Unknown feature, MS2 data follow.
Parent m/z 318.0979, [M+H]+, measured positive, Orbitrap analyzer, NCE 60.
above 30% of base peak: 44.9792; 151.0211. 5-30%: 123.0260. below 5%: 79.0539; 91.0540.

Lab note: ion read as [M+H]+, so M = 318.0979 - 1.0073 = 317.0906 Da.
Candidate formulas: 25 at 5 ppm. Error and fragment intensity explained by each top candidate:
C9H15N7O4S 0.0 ppm, 100%
C17H19NOS2 -0.6 ppm, 100%
C14H17F2NO3S +2.8 ppm, 100%
The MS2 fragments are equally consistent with C17H19NOS2 and with C9H15N7O4S; C17H19NOS2 is the formula (-0.6 ppm, RDBE 9).
Taking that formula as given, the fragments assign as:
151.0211 C8H7OS+, loss of C9H13NS
123.0260 C7H7S+, loss of C10H13NOS
79.0539 C6H7+, loss of C11H13NOS2
44.9792 CHS+, loss of C16H19NOS
Bond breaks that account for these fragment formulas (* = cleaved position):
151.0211 *C(=O)c1ccccc1SC
123.0260 *c1ccccc1SC
79.0539 *c1ccccc1*
Result: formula C17H19NOS2, SMILES CSc1ccccc1C(=O)N1CCC(c2cccs2)CC1
